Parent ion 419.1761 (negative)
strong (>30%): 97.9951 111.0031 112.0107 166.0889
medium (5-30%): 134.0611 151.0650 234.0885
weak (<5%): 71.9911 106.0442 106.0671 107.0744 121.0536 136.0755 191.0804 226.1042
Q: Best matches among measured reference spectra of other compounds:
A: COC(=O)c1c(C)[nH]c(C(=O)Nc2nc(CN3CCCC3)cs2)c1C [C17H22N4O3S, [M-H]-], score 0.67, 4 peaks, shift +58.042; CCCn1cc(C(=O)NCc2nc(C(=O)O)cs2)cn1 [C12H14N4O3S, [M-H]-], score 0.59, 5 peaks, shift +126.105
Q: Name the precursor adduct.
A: [M-H]-
Q: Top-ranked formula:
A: C20H28N4O4S
Q: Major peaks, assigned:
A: 166.0889 C9H12NO2-; 134.0611 C8H8NO-; 112.0107 C4H4N2S-; 111.0031 C4H3N2S-; 97.9951 C3H2N2S-
Q: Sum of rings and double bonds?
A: 9
Q: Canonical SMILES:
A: CCc1[nH]c(C(=O)Nc2nc(CN3CC(C)OC(C)C3)cs2)c(C)c1C(=O)OC
Q: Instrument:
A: Bruker timsTOF Pro 2
Q: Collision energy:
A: 60 eV
Q: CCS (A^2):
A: 216.6
